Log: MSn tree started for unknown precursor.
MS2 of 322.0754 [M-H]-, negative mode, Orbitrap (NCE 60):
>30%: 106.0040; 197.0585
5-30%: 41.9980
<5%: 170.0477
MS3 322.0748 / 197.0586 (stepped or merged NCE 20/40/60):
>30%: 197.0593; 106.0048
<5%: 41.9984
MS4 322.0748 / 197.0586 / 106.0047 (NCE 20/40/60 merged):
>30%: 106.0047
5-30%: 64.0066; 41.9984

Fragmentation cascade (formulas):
C18H13ClN3O-, minus C7H6Cl gives C11H7N3O-, minus C7H7 gives C4N3O-
Question: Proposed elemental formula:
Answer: C18H14ClN3O
Question: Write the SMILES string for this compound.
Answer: Cc1cccc(-c2nc(C#N)c(NCc3ccccc3Cl)o2)c1
